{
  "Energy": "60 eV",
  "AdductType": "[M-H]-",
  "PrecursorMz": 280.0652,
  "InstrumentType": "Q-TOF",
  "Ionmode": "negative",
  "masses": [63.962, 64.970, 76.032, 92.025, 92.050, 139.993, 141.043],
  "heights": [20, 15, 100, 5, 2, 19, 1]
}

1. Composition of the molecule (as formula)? C13H15NO4S
2. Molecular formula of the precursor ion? C13H14NO4S-
3. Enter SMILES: C=CCN(CC=C)S(=O)(=O)c1ccc(C(=O)O)cc1
